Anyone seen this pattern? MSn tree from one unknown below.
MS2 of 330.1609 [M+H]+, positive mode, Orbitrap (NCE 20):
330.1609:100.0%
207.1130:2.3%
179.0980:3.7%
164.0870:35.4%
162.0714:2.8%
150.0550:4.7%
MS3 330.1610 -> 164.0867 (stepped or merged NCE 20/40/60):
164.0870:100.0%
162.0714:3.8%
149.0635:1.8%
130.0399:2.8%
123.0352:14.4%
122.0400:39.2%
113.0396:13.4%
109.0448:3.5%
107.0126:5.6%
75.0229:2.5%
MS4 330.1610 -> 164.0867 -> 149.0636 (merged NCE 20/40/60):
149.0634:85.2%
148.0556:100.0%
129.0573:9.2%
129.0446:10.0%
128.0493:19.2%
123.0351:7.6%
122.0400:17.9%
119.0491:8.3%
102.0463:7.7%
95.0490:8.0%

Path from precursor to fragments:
C18H21FN3O2+ -(C8H10N2O2)-> C10H11FN+ -(CH3)-> C9H8FN+
{"formula": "C18H20FN3O2", "smiles": "CCc1cc(C(=O)NC2CCN(c3ccccc3F)C2)cc(=O)[nH]1"}
